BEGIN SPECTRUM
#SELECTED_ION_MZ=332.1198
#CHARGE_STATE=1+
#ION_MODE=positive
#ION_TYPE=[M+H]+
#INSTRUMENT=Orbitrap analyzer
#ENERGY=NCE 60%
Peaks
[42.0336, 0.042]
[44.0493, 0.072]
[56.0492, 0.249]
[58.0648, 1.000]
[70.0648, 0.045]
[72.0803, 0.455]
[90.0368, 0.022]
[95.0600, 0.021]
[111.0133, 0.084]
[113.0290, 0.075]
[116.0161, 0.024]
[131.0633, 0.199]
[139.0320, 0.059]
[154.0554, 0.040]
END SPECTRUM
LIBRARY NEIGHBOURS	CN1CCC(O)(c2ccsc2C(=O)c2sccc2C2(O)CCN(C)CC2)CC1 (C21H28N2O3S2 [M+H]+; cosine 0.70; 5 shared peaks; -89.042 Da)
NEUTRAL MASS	331.1137
FORMULA	C12H21N5O2S2
GROUPS	tertiary amine, nitro, thioether, thiazole
NAME	Axid Ar
SMILES	CNC(=C[N+](=O)[O-])NCCSCc1csc(CN(C)C)n1
